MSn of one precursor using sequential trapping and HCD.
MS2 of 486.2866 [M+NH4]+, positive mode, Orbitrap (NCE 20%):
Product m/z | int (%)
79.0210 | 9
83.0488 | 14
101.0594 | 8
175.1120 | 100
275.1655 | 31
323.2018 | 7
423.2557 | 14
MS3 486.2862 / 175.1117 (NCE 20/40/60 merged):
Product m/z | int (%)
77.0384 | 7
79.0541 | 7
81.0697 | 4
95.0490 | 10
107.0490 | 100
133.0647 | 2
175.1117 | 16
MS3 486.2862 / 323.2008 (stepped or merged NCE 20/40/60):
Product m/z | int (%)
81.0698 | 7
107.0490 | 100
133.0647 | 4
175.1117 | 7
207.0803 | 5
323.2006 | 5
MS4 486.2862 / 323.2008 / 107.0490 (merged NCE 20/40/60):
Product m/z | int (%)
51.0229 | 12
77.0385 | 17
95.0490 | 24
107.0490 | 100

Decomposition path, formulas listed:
C28H40NO6+, minus C16H25NO5 gives C12H15O+
C28H40NO6+, minus C6H13NO4 gives C22H27O2+
What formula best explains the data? C28H36O6
Superclass/class: Benzenoids > Benzene and substituted derivatives > Diphenylmethanes
Structure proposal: C(C)C(C)(Oc1ccc(C2(c3ccc(OC(C)(CC)C(=O)O)cc3)CCCCC2)cc1)C(=O)O
Name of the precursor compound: clinofibrate
